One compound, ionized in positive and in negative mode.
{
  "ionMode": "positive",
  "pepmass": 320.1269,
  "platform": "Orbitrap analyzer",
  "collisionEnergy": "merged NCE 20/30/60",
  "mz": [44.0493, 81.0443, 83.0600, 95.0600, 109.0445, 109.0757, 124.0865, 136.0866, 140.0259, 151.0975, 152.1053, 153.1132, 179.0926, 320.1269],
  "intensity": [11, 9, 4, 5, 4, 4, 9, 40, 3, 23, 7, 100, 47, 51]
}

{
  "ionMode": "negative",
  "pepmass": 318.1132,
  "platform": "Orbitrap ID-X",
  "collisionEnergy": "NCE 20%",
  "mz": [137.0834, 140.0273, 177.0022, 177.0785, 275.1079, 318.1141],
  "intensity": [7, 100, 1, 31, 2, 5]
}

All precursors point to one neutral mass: 319.1196 from 320.1269 as [M+H]+; 319.1205 from 318.1132 as [M-H]-.
{"formula": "C15H18ClN5O", "fragments": "from the [M-H]- precursor, 177.0785 C8H9N4O-; 140.0273 C7H7ClN-; 137.0834 C6H9N4-", "smiles": "Cc1ccc(NC(=O)NCc2ccnc(N(C)C)n2)cc1Cl"}
